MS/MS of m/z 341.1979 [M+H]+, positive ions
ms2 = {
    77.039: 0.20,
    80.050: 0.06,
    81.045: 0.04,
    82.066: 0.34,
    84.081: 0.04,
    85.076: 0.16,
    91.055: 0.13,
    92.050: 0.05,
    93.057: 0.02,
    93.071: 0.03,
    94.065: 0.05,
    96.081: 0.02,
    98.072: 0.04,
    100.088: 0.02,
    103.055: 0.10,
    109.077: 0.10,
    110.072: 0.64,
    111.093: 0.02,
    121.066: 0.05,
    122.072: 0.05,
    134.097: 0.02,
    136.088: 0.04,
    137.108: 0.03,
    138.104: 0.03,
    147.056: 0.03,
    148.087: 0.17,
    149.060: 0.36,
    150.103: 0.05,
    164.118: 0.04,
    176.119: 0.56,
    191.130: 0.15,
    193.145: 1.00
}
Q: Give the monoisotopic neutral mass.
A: 340.1899
Q: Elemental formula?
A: C19H24N4O2
Q: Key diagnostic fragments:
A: 91.055 = benzyl/tropylium, 77.039 = phenyl
Q: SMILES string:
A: CCc1ccc(O)c(C(=O)N2CCC(c3nnc4n3CCC4)CC2)c1
Q: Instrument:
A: Bruker timsTOF Pro 2
Q: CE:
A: 60 eV
Q: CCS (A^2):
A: 179.1
